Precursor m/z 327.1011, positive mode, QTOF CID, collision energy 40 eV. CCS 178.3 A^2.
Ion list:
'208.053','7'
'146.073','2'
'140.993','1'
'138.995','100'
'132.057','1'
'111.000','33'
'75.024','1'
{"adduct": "[M+H]+", "formula": "C17H15ClN4O", "smiles": "N#Cc1ccc(N2CCN(C(=O)c3cccc(Cl)c3)CC2)cn1", "name": "5-[4-(3-chlorobenzoyl)piperazin-1-yl]pyridine-2-carbonitrile"}
